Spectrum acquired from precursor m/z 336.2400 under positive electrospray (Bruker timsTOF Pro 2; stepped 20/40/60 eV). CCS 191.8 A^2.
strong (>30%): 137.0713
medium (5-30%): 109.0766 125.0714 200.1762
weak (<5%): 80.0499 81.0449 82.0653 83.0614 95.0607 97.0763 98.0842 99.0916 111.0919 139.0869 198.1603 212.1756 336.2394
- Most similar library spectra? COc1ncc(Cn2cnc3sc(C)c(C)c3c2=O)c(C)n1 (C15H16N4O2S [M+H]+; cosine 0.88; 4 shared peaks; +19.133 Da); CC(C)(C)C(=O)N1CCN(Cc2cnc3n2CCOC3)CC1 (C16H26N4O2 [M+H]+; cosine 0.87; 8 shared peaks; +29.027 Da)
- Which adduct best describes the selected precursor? [M+H]+
- So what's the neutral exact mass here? 335.2321
- What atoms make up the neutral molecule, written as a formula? C17H29N5O2
- Can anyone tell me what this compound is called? N-(butan-2-yl)-2-[4-({5H,6H,8H-imidazo[2,1-c][1,4]oxazin-3-yl}methyl)piperazin-1-yl]acetamide
- Candidate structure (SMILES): CCC(C)NC(=O)CN1CCN(Cc2cnc3n2CCOC3)CC1
